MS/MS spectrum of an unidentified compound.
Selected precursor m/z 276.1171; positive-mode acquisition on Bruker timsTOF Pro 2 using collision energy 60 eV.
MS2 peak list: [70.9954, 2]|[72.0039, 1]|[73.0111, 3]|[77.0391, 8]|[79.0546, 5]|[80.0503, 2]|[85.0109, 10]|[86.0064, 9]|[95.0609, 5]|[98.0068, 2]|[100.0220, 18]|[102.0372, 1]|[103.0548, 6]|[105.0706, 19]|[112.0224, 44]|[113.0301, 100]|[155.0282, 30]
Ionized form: [M+H]+
What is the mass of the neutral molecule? 275.1092
What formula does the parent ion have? C14H18N3OS+
For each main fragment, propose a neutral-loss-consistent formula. 155.0282 C6H7N2OS+; 113.0301 C5H7NS+; 112.0224 C5H6NS+; 105.0706 C8H9+; 103.0548 C8H7+; 100.0220 C4H6NS+; 86.0064 C3H4NS+; 77.0391 C6H5+
Formula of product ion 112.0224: C5H6NS+
How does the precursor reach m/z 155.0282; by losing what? C8H11N
Which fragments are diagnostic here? 77.0391 = phenyl
So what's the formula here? C14H17N3OS
Count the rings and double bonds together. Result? 8
Anyone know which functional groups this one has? urea, benzene ring, thiazole
Top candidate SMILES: Cc1ccc(CNC(=O)NCc2scnc2C)cc1
